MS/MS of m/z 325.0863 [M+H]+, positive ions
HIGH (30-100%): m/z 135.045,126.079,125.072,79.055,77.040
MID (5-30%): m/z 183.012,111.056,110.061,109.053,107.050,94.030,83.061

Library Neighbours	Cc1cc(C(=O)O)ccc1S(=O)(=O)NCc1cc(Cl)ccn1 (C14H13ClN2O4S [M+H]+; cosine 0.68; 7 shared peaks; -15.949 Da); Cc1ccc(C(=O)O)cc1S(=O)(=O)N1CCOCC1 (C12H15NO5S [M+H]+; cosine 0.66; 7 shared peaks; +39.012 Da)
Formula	C14H16N2O5S
Fragments	135.045 C8H7O2+, 126.079 C6H10N2O+, 125.072 C6H9N2O+, 109.053 C6H7NO+, 94.030 C5H4NO+, 83.061 C4H7N2+, 79.055 C6H7+, 77.040 C6H5+
Groups	carboxylic acid, sulfonamide, benzene ring
Smiles	c1(C)cc(S(=O)(=O)Nc2c(CC)noc2C)ccc1C(=O)O
Name	4-[(3-ethyl-5-methyl-1,2-oxazol-4-yl)sulfamoyl]-2-methylbenzoic acid
Instrument	Bruker timsTOF Pro 2
Collision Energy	40 eV
Ccs	175.5
